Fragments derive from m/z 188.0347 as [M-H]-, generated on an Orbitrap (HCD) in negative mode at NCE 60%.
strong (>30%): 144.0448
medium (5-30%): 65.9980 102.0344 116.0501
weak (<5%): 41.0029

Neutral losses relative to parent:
CO2 (carbon dioxide) to 144.0448
Give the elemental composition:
C10H7NO3
Molecular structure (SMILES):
O=C(O)c1cc(=O)c2ccccc2[nH]1
Compound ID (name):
kynurenic acid
Most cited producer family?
Hominidae
